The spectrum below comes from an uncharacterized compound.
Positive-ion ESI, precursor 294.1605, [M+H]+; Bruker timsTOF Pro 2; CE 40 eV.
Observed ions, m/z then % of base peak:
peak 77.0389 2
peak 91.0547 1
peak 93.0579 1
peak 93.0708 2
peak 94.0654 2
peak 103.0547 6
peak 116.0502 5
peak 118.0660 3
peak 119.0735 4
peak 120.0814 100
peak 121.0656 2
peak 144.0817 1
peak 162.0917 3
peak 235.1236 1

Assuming [M+H]+, subtracting the adduct gives 294.1605 - 1.0073 = 293.1532 Da for the neutral.
Against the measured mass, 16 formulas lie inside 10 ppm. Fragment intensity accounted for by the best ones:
C18H19N3O +1.4 ppm, 100%
C15H20FN3O2 -2.5 ppm, 99%
C16H24NO2P -4.2 ppm, 99%
C17H24ClNO -4.8 ppm, 99%
C11H16FN9 +6.7 ppm, 96%
Highest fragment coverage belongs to C18H19N3O, which deviates by +1.4 ppm and has RDBE 11.
Main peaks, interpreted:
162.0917 C10H12NO+, loss of C8H8N2
120.0814 C8H10N+, loss of C10H10N2O
119.0735 C8H9N+, loss of C10H11N2O
116.0502 C8H6N+, loss of C10H14N2O
103.0547 C8H7+, loss of C10H13N3O
Give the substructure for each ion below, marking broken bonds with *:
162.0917 *CCc1ccc(NC(C)=O)cc1
116.0502 *Cc1ccc(C#N)cc1
103.0547 *CCc1ccc(*)cc1
The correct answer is N-[4-(2-{[(4-cyanophenyl)methyl]amino}ethyl)phenyl]acetamide, C18H19N3O, SMILES CC(=O)Nc1ccc(CCNCc2ccc(C#N)cc2)cc1.
